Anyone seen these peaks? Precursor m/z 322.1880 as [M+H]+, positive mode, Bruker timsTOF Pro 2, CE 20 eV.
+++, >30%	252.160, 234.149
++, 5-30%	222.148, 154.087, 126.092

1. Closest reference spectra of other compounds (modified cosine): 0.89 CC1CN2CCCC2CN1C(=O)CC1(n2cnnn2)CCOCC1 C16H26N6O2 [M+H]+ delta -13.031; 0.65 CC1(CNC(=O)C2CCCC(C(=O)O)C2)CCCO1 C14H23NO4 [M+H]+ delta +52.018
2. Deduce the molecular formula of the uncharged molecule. C15H23N5O3
3. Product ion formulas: 252.160 C14H22NO3+; 234.149 C14H20NO2+; 222.148 C13H20NO2+; 154.087 C8H12NO2+; 126.092 C7H12NO+
4. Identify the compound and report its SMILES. O=C(CC1(n2cnnn2)CCOCC1)N1CCC2CCC(O)C21
